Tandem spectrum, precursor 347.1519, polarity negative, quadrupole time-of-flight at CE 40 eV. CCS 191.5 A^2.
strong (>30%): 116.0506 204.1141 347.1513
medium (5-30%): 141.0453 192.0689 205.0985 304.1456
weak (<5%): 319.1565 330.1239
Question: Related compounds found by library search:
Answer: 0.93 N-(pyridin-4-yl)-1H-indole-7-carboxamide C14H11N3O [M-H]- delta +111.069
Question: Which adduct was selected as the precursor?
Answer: [M-H]-
Question: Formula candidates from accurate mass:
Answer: C9H25FN6O5S (+0.2 ppm), C20H20N4O2 (+1.6 ppm), C17H30ClO3P (-8.4 ppm), C12H27F2N2O5P (-9.7 ppm); 63 CHNOPSFCl formulas within 10 ppm
Question: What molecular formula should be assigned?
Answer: C20H20N4O2
Question: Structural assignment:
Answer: O=C(Nc1ccc(C(=O)N2CCCCC2)nc1)c1cccc2cc[nH]c12
